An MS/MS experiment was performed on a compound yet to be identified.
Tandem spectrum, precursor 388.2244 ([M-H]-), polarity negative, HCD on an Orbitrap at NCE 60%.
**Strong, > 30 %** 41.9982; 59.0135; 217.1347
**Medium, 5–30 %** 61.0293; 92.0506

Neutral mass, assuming [M-H]-: 388.2244 + 1.0073 = 389.2317 Da.
Candidate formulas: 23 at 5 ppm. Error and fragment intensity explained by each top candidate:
C21H31N3O4 +0.6 ppm, 100%
C14H31N9O2S -1.2 ppm, 100%
C15H32N7O3P +3.2 ppm, 100%
C14H28FN9O3 +4.5 ppm, 100%
Result: C21H31N3O4 (+0.6 ppm, RDBE 8). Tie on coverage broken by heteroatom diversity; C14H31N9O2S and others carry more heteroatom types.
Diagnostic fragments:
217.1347 C13H17N2O-, loss of C8H13NO3
92.0506 C6H6N-, loss of C15H24N2O4
61.0293 C2H5O2-, loss of C19H25N3O2
59.0135 C2H3O2-, loss of C19H27N3O2
41.9982 CNO-, loss of C20H30N2O3; cyanate
The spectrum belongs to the C21H31N3O4 compound O=C(Nc1ccc(C(=O)N2CCCCCC2)cc1)N1CCC(OCCO)CC1.
